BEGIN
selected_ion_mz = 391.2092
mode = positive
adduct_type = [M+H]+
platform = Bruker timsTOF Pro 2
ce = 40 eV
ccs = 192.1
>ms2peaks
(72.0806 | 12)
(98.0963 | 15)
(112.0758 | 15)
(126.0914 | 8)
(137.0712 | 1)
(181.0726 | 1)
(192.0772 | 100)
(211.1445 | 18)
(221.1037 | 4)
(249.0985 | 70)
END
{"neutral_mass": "390.2016", "candidate_formulas": "C18H26N6O4 (+0.9 ppm), C17H30N2O8 (+4.4 ppm), C11H31FN8O2S2 (+6.1 ppm); 75 CHNOPSFCl formulas within 10 ppm", "formula": "C18H26N6O4", "smiles": "CC(NC(=O)CCCn1cnc2c1c(=O)n(C)c(=O)n2C)C(=O)N1CCCC1"}
